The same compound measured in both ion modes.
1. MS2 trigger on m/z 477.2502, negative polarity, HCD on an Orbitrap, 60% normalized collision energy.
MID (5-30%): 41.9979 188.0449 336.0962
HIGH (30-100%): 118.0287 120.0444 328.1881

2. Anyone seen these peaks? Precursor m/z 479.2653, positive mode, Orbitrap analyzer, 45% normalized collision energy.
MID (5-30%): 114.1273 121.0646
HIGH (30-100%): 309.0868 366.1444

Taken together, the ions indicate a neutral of 478.2575 from 477.2502 as [M-H]-; 478.2580 from 479.2653 as [M+H]+.
Q: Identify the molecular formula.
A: C27H34N4O4
Q: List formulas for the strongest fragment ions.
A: from the [M+H]+ precursor, 366.1444 C20H20N3O4+, 309.0868 C17H13N2O4+, 121.0646 C8H9O+, 114.1273 C7H16N+
Q: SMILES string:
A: CCC1CCCCN1CCCNC(=O)c1ccc2c(=O)n(Cc3ccc(OC)cc3)c(=O)[nH]c2c1
